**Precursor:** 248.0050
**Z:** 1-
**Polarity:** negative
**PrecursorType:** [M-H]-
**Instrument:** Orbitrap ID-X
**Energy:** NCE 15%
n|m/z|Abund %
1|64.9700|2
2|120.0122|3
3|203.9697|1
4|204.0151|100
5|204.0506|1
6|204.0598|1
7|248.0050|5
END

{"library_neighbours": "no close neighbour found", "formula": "C8H11NO4S2", "neutral_losses": "CO2 (carbon dioxide) to 204.0151", "smiles": "CCCNS(=O)(=O)c1csc(C(=O)O)c1"}
